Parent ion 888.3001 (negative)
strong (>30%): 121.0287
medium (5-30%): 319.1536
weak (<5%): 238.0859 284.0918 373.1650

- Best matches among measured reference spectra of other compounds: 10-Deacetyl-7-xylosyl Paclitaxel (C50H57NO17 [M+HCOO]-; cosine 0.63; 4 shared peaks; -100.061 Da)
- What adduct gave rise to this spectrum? [M+Cl]-
- What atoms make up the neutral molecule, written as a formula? C47H51NO14
- MS2 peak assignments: 319.1536 C18H23O5-, 284.0918 C16H14NO4-
- What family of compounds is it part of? Lipids and lipid-like molecules > Prenol lipids > Diterpenoids
- Write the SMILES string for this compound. C12(OC(C)=O)COC1CC(O)C1(C)C(=O)C(OC(C)=O)C3=C(C)C(OC(=O)C(O)C(NC(=O)c4ccccc4)c4ccccc4)CC(O)(C(OC(=O)c4ccccc4)C21)C3(C)C
- Main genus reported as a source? Taxus
- Instrument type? Orbitrap ID-X
- Which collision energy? 30% (normalized)
